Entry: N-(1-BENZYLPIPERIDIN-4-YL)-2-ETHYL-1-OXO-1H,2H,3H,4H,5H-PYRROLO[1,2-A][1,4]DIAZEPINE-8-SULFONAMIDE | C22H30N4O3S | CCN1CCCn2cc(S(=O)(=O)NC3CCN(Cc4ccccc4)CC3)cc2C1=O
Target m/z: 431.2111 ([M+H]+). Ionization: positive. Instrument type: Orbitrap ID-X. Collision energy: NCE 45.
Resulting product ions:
• 82.0650: 6 "C5H8N+"
• 84.0806: 7 "C5H10N+"
• 91.0541: 100 "C7H7+"
• 174.1276: 87 "C12H16N+"
• 241.0643: 2 "C10H13N2O3S+"
• 269.1649: 6
• 331.1107: 4 "C17H19N2O3S+"
• 431.2100: 2 "C22H31N4O3S+"
